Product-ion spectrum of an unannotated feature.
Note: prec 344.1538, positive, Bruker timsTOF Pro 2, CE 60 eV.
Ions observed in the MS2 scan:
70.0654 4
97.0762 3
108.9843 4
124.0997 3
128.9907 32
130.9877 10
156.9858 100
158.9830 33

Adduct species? [M+H]+. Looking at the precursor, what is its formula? C16H24ClFN3O2+. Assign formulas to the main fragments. 156.9858 C7H3ClFO+; 128.9907 C6H3ClF+; 70.0654 C4H8N+. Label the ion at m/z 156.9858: C7H3ClFO+. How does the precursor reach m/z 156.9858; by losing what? C9H21N3O. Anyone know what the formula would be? C16H23ClFN3O2. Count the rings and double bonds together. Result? 6. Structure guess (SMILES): CN1CCN(CC(O)CN(C)C(=O)c2cccc(F)c2Cl)CC1. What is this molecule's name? 2-chloro-3-fluoro-N-[2-hydroxy-3-(4-methylpiperazin-1-yl)propyl]-N-methylbenzamide.
